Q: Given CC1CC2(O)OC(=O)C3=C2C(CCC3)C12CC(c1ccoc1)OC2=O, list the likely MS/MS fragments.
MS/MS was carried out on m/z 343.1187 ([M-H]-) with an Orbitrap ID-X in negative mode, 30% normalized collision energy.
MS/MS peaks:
{"peak_list": {"107.0501": [77, "C7H7O-"],"121.0658": [91, "C8H9O-"],"137.0244": [47, "C7H5O3-"],"151.0401": [100, "C8H7O3-"],"161.0972": [18, "C11H13O-"],"165.0557": [44, "C9H9O3-"],"177.0557": [30, "C10H9O3-"],"343.1180": [28, "C19H19O6-"]}}
